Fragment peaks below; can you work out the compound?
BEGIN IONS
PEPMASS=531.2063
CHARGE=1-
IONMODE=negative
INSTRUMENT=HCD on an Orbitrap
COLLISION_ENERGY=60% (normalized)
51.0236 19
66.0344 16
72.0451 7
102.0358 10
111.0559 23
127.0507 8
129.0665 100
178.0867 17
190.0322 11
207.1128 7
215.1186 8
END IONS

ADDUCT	[M-H]-
FORMULA	C26H33FN4O5S
GROUPS	amide, phenol, alcohol, benzene ring, pyrrolidine, thiazole
SMILES	O=C(C(NC(=O)C1(F)CC1)C(C)(C)C)N1CC(O)CC1C(=O)NCc1ccc(-c2scnc2C)cc1O
